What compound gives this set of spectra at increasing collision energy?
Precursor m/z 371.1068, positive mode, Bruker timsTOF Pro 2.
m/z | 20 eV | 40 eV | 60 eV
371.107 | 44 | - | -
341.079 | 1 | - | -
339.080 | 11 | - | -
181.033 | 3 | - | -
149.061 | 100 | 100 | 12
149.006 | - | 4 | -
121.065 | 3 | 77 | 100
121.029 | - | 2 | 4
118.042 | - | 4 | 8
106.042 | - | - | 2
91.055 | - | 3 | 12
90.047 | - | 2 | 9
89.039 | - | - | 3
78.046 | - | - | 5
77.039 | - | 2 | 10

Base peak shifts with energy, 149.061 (C9H9O2+) first, then 121.065 (C8H9O+) at the top of the ramp.
Adduct: [M+H]+
Formula: C19H18N2O4S
Smiles: CCOc1ccccc1-c1nnc(SCc2ccc(C(=O)OC)cc2)o1
